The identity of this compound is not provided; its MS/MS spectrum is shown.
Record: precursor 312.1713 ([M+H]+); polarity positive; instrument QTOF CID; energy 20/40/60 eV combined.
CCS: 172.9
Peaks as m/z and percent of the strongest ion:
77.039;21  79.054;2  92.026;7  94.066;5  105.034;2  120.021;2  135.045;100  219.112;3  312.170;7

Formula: C18H21N3O2
Rdbe: 10
Groups: amide; methoxy; tertiary amine; benzene ring; pyridine; piperazine
Smiles: C1CN(C(=O)c2ccccc2OC)CCN1Cc1cccnc1
